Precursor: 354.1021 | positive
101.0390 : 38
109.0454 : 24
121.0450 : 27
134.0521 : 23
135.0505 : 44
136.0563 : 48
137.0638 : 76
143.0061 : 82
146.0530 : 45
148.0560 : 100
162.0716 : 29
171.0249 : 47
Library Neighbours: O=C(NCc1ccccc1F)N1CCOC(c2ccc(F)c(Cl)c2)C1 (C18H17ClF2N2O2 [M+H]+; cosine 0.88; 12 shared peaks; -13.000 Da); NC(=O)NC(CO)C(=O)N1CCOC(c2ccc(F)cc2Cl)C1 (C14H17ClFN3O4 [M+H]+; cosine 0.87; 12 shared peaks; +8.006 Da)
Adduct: [M+H]+
Candidate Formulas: C16H17ClFN3O3 (+1.6 ppm), C14H13F2N5O4 (+3.6 ppm), C11H17F2N5O4S (-6.0 ppm), C10H20N5O5PS (+7.2 ppm), C20H17FNO2P (-9.3 ppm); 99 CHNOPSFCl formulas within 10 ppm
Formula: C16H17ClFN3O3
Rdbe: 9
Smiles: Cc1cc(CNC(=O)N2CCOC(c3ccc(F)c(Cl)c3)C2)on1
Instrument: Bruker timsTOF Pro 2
Collision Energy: 60 eV
Ccs: 182.7
